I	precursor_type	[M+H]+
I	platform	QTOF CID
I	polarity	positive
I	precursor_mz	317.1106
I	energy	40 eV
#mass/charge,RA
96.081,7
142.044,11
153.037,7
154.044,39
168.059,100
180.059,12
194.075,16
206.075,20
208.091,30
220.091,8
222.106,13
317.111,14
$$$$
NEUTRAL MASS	316.1028
PRECURSOR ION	C12H21N4O2S2+
FRAGMENTS	208.091 C10H14N3S+; 168.059 C7H10N3S+; 154.044 C6H8N3S+
FORMULA	C12H20N4O2S2
RDBE	5
GROUPS	aniline nitrogen, sulfonamide, thioether, piperidine, pyrimidine
SMILES	CSc1cnc(N2CCCC(CNS(C)(=O)=O)C2)nc1
